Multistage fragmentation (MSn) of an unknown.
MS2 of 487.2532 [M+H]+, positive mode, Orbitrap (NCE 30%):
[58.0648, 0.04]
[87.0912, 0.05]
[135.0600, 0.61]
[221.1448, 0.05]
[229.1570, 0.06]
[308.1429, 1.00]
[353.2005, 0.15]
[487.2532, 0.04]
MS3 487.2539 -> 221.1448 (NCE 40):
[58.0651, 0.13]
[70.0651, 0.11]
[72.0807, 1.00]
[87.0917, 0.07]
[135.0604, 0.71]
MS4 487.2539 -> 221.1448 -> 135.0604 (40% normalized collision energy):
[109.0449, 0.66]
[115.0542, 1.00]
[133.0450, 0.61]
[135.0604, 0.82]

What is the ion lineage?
C26H36FN4O2S+ -(C13H18N2O2S)-> C13H18FN2+ -(C4H10N2)-> C9H8F+
Formula: C26H35FN4O2S
Smiles: CN(C)C1CN(C2CCc3cccc(F)c32)CC1c1ccc(N2CCN(S(C)(=O)=O)CC2)cc1
